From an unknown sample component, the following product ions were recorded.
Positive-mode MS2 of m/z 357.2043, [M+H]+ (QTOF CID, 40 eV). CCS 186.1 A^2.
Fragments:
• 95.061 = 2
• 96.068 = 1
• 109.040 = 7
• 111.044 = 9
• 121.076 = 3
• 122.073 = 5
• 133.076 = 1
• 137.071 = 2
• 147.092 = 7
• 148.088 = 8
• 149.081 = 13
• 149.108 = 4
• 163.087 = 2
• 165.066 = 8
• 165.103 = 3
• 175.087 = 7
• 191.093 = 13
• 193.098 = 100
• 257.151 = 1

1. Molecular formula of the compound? C18H24N6O2
2. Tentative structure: Cn1ccnc1C1OCCCC1C(=O)N1CCN(c2ncccn2)CC1
